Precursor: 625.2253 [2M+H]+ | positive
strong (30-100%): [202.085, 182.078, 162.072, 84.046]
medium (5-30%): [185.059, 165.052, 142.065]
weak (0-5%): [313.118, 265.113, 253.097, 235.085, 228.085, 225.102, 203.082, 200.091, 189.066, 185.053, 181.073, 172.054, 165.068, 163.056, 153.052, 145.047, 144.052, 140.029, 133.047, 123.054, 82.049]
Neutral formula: C15H15F3N2O2
What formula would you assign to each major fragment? 142.065 C10H8N+, 84.046 C4H6NO+
What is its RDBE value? 8
Canonical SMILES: O=C1CCC(C(=O)NC2CC2c2ccccc2C(F)(F)F)N1
Instrument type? Bruker timsTOF Pro 2
CE: 60 eV
Collision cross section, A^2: 229.8
